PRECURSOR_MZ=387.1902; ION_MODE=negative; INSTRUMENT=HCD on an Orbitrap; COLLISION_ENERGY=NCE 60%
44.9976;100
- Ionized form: [M+HCOO]-
- Possible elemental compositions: C18H25F3N2O (+0.3 ppm), C16H30N4S2 (+2.4 ppm), C14H27N6O2P (-3.8 ppm), C15H27ClN6O (-4.4 ppm); 19 CHNOPSFCl formulas within 5 ppm
- MolecularFormula: C18H25F3N2O
- Can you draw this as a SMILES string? CCC(C(=O)NCC1CCN(CC(F)(F)F)CC1)c1ccccc1
